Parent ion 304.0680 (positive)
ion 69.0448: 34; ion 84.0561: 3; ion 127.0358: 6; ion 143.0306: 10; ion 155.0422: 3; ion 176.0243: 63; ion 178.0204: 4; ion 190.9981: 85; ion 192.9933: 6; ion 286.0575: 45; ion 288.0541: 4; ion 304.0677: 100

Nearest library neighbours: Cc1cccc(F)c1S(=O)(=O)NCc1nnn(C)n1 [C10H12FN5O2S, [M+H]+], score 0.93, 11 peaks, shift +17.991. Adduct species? [M+H]+. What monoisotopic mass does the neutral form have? 303.0602. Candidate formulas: C12H15ClFN3OS (-0.4 ppm), C10H11F2N5O2S (+1.9 ppm), C13H5N9O (-3.2 ppm), C7H10ClF4N7 (-5.0 ppm), C13H10FN5OS (+5.7 ppm); 53 CHNOPSFCl formulas within 10 ppm. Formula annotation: C10H11F2N5O2S. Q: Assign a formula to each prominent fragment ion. 286.0575 C10H10F2N5OS+, 190.9981 C7H5F2O2S+, 176.0243 C3H6N5O2S+, 127.0358 C7H5F2+. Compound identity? 2,4-difluoro-5-methyl-N-[(2-methyl-2H-1,2,3,4-tetrazol-5-yl)methyl]benzene-1-sulfonamide. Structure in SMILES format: Cc1cc(S(=O)(=O)NCc2nnn(C)n2)c(F)cc1F. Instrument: Bruker timsTOF Pro 2. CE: 20 eV. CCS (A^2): 161.7.
